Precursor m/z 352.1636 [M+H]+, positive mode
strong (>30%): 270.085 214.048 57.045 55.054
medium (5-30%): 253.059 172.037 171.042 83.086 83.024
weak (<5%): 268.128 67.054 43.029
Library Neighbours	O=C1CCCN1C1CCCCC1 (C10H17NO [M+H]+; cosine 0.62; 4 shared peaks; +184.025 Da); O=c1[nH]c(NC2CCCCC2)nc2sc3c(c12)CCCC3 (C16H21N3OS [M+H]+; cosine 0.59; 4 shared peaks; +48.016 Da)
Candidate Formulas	C13H26FN5OS2 (+0.1 ppm), C18H20F3N3O (+1.4 ppm), C8H18F5N9O (+2.5 ppm), C17H31Cl2NS (+2.6 ppm); 26 CHNOPSFCl formulas within 5 ppm
Formula	C18H20F3N3O
Fragments	270.085 C12H11F3N3O+, 253.059 C12H8F3N2O+, 83.086 C6H11+, 67.054 C5H7+, 55.054 C4H7+
Smiles	COc1cc(-c2ccc(C(F)(F)F)cc2)nc(NC2CCCCC2)n1
Instrument	Orbitrap ID-X
Collision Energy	NCE 60
